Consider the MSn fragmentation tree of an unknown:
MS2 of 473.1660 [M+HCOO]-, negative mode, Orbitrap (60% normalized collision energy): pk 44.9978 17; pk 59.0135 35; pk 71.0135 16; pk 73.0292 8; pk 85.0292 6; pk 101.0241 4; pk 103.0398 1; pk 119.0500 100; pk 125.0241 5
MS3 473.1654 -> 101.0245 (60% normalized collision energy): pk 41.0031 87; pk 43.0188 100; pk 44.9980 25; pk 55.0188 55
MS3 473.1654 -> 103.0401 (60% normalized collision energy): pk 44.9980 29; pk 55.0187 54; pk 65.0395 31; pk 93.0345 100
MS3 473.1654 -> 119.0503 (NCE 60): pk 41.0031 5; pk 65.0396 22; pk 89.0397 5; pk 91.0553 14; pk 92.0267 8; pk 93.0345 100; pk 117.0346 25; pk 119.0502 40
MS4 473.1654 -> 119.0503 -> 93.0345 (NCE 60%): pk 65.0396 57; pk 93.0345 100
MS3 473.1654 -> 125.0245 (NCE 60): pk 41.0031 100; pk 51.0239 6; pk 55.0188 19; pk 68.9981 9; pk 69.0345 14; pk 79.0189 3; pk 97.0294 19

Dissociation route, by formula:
C21H29O12- -(C17H24O9)-> C4H5O3-
C21H29O12- -(C17H22O9)-> C4H7O3-
C21H29O12- -(C13H22O11)-> C8H7O- -(C2H2)-> C6H5O-
C21H29O12- -(C15H24O9)-> C6H5O3-
formula: C20H28O10
class: Organooxygen compounds / Carbohydrates and carbohydrate conjugates
name: beta-D-Glucopyranoside, 4-ethenylphenyl 6-O-(6-deoxy-alpha-L-mannopyranosyl)-
smiles: C=Cc1ccc(OC2OC(COC3OC(C)C(O)C(O)C3O)C(O)C(O)C2O)cc1
